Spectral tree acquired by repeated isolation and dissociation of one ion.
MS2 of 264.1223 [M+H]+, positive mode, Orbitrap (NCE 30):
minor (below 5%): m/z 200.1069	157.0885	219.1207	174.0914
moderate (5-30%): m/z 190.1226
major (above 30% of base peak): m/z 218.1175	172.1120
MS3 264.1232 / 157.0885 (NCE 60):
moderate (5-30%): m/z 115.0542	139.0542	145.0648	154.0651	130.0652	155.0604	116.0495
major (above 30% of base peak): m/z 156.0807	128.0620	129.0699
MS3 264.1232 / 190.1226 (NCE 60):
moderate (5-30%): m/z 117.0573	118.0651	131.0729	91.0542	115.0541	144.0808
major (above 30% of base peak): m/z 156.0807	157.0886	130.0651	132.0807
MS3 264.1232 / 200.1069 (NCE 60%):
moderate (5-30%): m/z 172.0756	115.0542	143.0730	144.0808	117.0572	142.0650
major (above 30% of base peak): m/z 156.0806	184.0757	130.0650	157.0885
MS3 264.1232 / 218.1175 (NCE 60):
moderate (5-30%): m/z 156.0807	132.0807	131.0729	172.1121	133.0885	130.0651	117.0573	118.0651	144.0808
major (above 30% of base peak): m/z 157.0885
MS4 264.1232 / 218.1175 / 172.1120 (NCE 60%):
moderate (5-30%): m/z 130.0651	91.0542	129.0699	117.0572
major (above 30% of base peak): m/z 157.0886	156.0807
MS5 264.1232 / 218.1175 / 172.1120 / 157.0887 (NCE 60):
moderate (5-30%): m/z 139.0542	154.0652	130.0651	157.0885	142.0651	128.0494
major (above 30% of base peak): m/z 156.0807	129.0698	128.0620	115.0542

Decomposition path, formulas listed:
C14H18NO4+, minus C3H7O4 gives C11H11N+
C14H18NO4+, minus C2H2O3 gives C12H16NO+
C14H18NO4+, minus CH4O3 gives C13H14NO+
C14H18NO4+, minus CH2O2 gives C13H16NO2+, minus CH2O2 gives C12H14N+, minus CH3 gives C11H11N+
{"formula": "C14H17NO4", "smiles": "CC(O)(CN1C(=O)C(C)(C)c2ccccc21)C(=O)O"}
